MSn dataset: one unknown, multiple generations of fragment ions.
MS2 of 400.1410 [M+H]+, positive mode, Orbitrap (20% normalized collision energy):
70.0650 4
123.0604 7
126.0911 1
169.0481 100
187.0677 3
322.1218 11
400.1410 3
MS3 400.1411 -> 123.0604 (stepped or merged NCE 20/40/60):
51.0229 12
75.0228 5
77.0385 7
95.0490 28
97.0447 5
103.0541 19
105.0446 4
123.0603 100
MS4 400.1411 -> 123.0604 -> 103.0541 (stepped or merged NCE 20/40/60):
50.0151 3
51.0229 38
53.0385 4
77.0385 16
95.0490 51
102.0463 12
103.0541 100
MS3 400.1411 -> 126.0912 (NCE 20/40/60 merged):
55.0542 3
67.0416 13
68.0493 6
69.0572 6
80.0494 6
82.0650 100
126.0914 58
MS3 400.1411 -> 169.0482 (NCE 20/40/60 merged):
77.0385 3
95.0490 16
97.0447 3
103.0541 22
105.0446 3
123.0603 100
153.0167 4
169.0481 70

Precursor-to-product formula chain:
C17H21F3N5OS+ -(C9H13F2N5OS)-> C8H8F+ -(FH)-> C8H7+
C17H21F3N5OS+ -(C8H11F2N5O)-> C9H10FS+
1. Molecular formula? C17H20F3N5OS
2. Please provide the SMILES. CSCc1cc(F)ccc1CNC(=O)c1nnn(C2CCNC2)c1C(F)F
